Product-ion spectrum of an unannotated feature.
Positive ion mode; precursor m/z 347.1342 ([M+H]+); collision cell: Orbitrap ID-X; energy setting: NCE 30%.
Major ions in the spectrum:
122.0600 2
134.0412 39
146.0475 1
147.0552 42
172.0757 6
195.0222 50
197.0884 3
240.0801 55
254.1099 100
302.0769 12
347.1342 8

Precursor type [M+H]+; M(neutral) = 347.1342 - 1.0073 = 346.1269 Da.
The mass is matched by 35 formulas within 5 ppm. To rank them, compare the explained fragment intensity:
C14H20F2N4O2S -1.7 ppm, 100%
C22H16F2N2 -3.6 ppm, 71%
C17H19FN4OS +1.6 ppm, 70%
m/z 147.0552 fits C8H7N2O+ from C14H20F2N4O2S but has no sub-formula in C22H16F2N2.
Fragments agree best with C14H20F2N4O2S, which has 6 rings plus double bonds and a -1.7 ppm error.
Candidate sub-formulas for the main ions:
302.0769 C12H14F2N3O2S+, loss of dimethylamine or ethylamine (C2H7N)
240.0801 C10H14N3O2S+, loss of C4H7F2N
195.0222 C8H7N2O2S+, loss of C6H14F2N2
147.0552 C8H7N2O+, loss of C6H14F2N2OS
134.0412 C5H6F2NO+, loss of C9H15N3OS
Output: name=3,3-difluoro-N-[4-(trimethyl-S-aminosulfonimidoyl)phenyl]pyrrolidine-1-carboxamide; formula=C14H20F2N4O2S; smiles=CN=S(=O)(c1ccc(NC(=O)N2CCC(F)(F)C2)cc1)N(C)C
